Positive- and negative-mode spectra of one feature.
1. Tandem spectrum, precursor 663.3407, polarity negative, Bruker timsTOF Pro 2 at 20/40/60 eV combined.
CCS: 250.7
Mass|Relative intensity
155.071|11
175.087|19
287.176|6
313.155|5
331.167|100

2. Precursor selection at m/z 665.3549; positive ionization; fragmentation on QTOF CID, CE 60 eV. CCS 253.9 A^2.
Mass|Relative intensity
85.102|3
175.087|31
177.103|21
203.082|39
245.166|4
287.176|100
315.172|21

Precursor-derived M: 332.1740 from 663.3407 as [2M-H]-, 332.1738 from 665.3549 as [2M+H]+.
Formula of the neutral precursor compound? C18H24N2O4
What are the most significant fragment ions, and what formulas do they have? from the [2M+H]+ precursor, 315.172 C18H23N2O3+, 287.176 C17H23N2O2+, 203.082 C11H11N2O2+, 177.103 C10H13N2O+, 175.087 C10H11N2O+
Putative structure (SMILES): CCC(CC)(CC(=O)Nc1ccc(N2CCCC2=O)cc1)C(=O)O
